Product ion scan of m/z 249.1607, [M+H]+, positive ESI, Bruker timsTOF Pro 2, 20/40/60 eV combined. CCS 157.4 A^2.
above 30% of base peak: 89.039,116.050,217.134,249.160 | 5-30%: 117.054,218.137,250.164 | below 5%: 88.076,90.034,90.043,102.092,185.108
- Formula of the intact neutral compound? C14H20N2O2
- Top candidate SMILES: COCCN(CCOC)Cc1cccc(C#N)c1
